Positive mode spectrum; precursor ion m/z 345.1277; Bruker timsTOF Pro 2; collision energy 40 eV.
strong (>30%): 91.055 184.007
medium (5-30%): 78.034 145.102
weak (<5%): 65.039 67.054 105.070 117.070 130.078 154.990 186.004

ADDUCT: [M+H]+
CANDIDATE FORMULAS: C14H19F2N4O2P (-2.7 ppm), C18H20N2O3S (+2.8 ppm), C13H26FO5PS (-5.3 ppm); 82 CHNOPSFCl formulas within 10 ppm
FORMULA: C18H20N2O3S
RDBE: 10
GROUPS: amide; sulfone; benzene ring; pyridine
SMILES: O=C(CS(=O)(=O)c1ccccn1)NCC1(c2ccccc2)CCC1
